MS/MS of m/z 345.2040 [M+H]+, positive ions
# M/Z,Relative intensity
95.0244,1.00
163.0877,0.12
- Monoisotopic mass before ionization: 344.1961
- Formula: C17H24N6O2
- SMILES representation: COC1CC(c2nncn2C)N(C(=O)c2ccn(C3CCCC3)n2)C1
- Which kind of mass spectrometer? Bruker timsTOF Pro 2
- CE: 60 eV
- CCS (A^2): 187.3
